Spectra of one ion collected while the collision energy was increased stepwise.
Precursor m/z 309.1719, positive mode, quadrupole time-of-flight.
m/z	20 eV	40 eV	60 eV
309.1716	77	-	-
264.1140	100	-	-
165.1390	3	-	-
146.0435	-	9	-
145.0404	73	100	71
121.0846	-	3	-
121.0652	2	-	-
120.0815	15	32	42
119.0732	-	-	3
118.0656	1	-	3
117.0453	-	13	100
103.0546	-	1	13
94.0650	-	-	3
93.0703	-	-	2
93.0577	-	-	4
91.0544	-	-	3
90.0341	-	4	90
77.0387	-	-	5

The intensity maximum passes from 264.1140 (C16H14N3O+) at low energy to 117.0453 (C7H5N2+) at high energy.
Adduct	[M+H]+
Fragments	264.1140 C16H14N3O+; 145.0404 C8H5N2O+; 120.0815 C8H10N+; 117.0453 C7H5N2+; 103.0546 C8H7+; 90.0341 C6H4N+
Formula	C18H20N4O
Name	N-{4-[2-(dimethylamino)ethyl]phenyl}-1H-indazole-7-carboxamide
Smiles	CN(C)CCc1ccc(NC(=O)c2cccc3cn[nH]c23)cc1
